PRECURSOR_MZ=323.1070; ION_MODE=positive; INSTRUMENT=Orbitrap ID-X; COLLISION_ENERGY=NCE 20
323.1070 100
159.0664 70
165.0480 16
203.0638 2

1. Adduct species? [M+H]+
2. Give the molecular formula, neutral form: C16H14N6S
3. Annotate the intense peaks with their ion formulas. 165.0480 C8H9N2S+; 159.0664 C8H7N4+
4. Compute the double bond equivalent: 13
5. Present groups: nitrile; benzene ring; thiazole
6. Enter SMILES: CN(c1nc2ccccc2s1)C1CN(c2nccnc2C#N)C1
